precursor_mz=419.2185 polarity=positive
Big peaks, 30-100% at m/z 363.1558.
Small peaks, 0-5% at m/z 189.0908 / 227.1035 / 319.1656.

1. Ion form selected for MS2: [M+H]+
2. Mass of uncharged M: 418.2104
3. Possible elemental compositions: C22H30N2O6 (+2.0 ppm), C22H39ClOS2 (-4.5 ppm), C26H30N2OS (+8.0 ppm), C18H34N4O3S2 (+9.5 ppm); 113 CHNOPSFCl formulas within 10 ppm
4. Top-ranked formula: C22H30N2O6
5. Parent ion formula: C22H31N2O6+
6. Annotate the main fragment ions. 363.1558 C18H23N2O6+
7. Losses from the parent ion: C4H8 (butene) to 363.1558
8. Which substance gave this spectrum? tert-butyl 3-{2-[2-(2,3-dihydro-1,4-benzodioxin-5-yl)pyrrolidin-1-yl]-2-oxoethoxy}azetidine-1-carboxylate
9. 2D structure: CC(C)(C)OC(=O)N1CC(OCC(=O)N2CCCC2c2cccc3c2OCCO3)C1
10. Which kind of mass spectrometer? Bruker timsTOF Pro 2
11. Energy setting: 20 eV
12. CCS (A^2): 201.6
